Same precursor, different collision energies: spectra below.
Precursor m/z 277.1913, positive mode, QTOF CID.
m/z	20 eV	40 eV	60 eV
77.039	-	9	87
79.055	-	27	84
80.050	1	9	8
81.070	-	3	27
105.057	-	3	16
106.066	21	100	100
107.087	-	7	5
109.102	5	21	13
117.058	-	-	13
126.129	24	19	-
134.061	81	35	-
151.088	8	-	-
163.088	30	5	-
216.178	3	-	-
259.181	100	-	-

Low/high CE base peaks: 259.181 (C16H23N2O+) / 106.066 (C7H8N+).
ADDUCT	[M+H]+
FRAGMENTS	259.181 C16H23N2O+, 163.088 C9H11N2O+, 134.061 C8H8NO+, 126.129 C8H16N+, 117.058 C8H7N+, 109.102 C8H13+, 106.066 C7H8N+, 105.057 C7H7N+
FORMULA	C16H24N2O2
SMILES	CC1CCC(O)(CNC(=O)c2[nH]ccc2C2CC2)CC1
